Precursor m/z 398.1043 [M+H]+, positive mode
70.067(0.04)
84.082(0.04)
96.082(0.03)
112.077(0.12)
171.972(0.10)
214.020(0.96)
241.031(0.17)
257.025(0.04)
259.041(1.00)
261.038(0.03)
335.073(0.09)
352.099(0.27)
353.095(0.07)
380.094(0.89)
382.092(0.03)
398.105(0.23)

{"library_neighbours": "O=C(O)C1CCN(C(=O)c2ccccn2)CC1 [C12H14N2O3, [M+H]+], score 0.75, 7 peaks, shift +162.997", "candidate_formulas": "C14H13F6N5O2 (-0.8 ppm), C18H21Cl2N3O3 (+2.6 ppm), C15H22Cl2F5NO (-7.1 ppm); 175 CHNOPSFCl formulas within 10 ppm", "formula": "C18H21Cl2N3O3", "fragments": "380.094 C18H20Cl2N3O2+, 352.099 C17H20Cl2N3O+, 335.073 C17H17Cl2N2O+, 259.041 C11H13Cl2N2O+, 241.031 C11H11Cl2N2+, 214.020 C10H10Cl2N+, 171.972 C7H4Cl2N+, 112.077 C6H10NO+", "diagnostic_ions": "84.082 = tetrahydropyridinium (piperidine type)", "rdbe": "9", "smiles": "O=C1CCCCC(C(=O)NC2CCCN(c3ccc(Cl)cc3Cl)C2=O)N1", "instrument": "Bruker timsTOF Pro 2", "collision_energy": "20/40/60 eV combined", "ccs": "192.7"}
